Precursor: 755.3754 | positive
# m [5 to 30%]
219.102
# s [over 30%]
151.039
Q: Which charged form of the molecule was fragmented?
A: [2M+H]+
Q: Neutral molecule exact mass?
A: 377.1838
Q: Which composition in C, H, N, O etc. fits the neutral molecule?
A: C20H27NO6
Q: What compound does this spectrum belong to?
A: 2-{1-[4-(cyclopentyloxy)-3-methoxyphenyl]-N-(oxan-4-yl)formamido}acetic acid
Q: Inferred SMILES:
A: COc1cc(C(=O)N(CC(=O)O)C2CCOCC2)ccc1OC1CCCC1
Q: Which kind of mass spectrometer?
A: Bruker timsTOF Pro 2
Q: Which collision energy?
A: 60 eV
Q: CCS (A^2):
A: 279.9
